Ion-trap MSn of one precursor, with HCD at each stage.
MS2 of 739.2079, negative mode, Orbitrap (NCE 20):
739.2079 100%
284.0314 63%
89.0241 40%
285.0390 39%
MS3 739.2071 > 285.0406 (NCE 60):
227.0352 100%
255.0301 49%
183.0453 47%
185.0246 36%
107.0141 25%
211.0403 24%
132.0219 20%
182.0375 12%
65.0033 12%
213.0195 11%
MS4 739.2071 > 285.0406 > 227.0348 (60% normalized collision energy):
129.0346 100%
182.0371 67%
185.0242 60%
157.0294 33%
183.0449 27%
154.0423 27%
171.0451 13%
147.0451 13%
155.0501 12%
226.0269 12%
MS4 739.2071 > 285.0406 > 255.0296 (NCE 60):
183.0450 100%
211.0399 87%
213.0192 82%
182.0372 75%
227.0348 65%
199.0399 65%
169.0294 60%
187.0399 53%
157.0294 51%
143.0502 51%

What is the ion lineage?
C33H39O19- -(C18H30O13)-> C15H9O6- -(C2H2O2)-> C13H7O4-
C33H39O19- -(C18H30O13)-> C15H9O6- -(CH2O)-> C14H7O5-
Adduct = [M-H]-
Formula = C33H40O19
Class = Flavonoid glycosides
Name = Clitorin
Smiles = CC1OC(OCC2OC(Oc3c(-c4ccc(O)cc4)oc4cc(O)cc(O)c4c3=O)C(OC3OC(C)C(O)C(O)C3O)C(O)C2O)C(O)C(O)C1O
Reported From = Lysimachia nummularia, Lysimachia fortunei and 12 more
